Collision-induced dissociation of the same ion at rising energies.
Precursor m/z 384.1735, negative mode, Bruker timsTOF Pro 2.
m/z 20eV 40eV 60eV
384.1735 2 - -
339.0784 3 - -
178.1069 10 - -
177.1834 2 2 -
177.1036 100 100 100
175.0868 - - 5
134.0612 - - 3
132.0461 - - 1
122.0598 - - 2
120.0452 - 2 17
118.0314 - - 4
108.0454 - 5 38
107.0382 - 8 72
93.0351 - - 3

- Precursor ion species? [M-H]-
- Provide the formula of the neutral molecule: C21H24FN3O3
- Predicted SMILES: c1(N2CCN(C(=O)NC3CCCOc4ccc(F)cc43)CC2)ccccc1O
